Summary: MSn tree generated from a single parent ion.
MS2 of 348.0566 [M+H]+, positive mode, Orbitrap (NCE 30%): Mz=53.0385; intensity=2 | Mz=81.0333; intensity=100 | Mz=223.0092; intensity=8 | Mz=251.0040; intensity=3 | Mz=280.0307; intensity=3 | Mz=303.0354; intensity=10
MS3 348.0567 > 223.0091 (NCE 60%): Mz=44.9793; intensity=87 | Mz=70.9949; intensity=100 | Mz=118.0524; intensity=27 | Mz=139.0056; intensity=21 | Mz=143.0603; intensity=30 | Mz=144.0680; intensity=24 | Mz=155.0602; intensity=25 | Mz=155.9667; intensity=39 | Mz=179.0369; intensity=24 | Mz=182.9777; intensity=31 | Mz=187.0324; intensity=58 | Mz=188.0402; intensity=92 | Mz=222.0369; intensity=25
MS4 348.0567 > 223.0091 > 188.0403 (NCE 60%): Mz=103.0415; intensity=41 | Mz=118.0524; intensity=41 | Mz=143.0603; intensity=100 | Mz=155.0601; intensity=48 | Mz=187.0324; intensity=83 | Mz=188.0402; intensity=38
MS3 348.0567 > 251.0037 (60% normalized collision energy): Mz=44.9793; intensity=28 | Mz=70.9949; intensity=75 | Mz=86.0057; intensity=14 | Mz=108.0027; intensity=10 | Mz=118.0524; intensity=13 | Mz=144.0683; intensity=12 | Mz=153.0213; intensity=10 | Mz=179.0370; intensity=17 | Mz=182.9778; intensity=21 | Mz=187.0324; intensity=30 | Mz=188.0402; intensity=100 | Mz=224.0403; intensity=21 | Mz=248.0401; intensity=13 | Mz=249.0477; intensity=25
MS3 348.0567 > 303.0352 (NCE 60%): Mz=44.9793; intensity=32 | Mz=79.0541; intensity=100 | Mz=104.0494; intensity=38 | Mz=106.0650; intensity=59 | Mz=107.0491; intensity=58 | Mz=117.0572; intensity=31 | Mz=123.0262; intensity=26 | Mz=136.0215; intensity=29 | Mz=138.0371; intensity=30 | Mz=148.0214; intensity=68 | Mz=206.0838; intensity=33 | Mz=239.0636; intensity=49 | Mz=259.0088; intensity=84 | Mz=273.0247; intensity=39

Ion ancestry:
C16H15ClN3O2S+ -(C6H7NO2)-> C10H8ClN2S+ -(Cl)-> C10H8N2S+
C16H15ClN3O2S+ -(C5H7NO)-> C11H8ClN2OS+
C16H15ClN3O2S+ -(CH3NO)-> C15H12ClN2OS+
1. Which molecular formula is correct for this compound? C16H14ClN3O2S
2. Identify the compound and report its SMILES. O=C(Cc1csc(Nc2cccc(Cl)c2)n1)NCc1ccco1
